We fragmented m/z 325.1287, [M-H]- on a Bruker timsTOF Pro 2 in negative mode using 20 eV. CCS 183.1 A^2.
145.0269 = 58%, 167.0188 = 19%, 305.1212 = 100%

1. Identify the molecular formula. C15H17F3N4O
2. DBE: 8
3. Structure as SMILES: CC(C)c1nnc(CNC(=O)Cc2cc(F)c(F)cc2F)n1C
